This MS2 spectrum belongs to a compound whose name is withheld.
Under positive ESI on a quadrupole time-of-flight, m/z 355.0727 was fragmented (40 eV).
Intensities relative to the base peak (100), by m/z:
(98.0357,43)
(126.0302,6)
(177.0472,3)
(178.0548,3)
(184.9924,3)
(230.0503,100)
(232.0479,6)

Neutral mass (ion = [M+H]+): 355.0727 - 1.0073 = 354.0654 Da.
Taking C15H16Cl2N4O2 from the 142 candidates at 10 ppm (+1.1 ppm error, RDBE 9).
Consistent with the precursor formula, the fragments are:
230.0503 C11H14Cl2N+, loss of C4H3N3O2
184.9924 C9H7Cl2+, loss of C6H10N4O2
178.0548 C11H11Cl+, loss of C4H6ClN4O2
126.0302 C4H4N3O2+, loss of C11H13Cl2N
98.0357 C3H4N3O+, loss of C12H13Cl2NO
Pieces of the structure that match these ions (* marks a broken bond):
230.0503 *N1CCC(c2c(Cl)cccc2Cl)CC1
126.0302 *C(=O)Cn1cn[nH]c1=O
98.0357 *Cn1cn[nH]c1=O
The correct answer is 4-{2-[4-(2,6-dichlorophenyl)piperidin-1-yl]-2-oxoethyl}-4,5-dihydro-1H-1,2,4-triazol-5-one, C15H16Cl2N4O2, SMILES O=C(Cn1cn[nH]c1=O)N1CCC(c2c(Cl)cccc2Cl)CC1.
